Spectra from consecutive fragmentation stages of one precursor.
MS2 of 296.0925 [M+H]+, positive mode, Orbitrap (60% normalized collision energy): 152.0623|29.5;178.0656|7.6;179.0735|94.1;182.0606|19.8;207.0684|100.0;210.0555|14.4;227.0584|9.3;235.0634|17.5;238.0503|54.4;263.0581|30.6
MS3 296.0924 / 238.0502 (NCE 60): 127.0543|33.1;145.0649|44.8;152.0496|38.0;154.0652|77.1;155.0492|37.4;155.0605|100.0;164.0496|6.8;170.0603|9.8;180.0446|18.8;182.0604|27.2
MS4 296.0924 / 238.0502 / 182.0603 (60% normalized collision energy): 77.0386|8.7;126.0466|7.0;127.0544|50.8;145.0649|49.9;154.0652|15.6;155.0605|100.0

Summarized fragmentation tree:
C17H14NO4+, minus C3H6O gives C14H8NO3+, minus C2O2 gives C12H8NO+
Formula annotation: C17H13NO4
Assigned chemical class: Aristolactams
Elucidated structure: COc1c(OC)c(O)c2c3c(cc4ccccc42)NC(=O)c13
Which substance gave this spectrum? Piperolactam D
Most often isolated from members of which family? Piperaceae
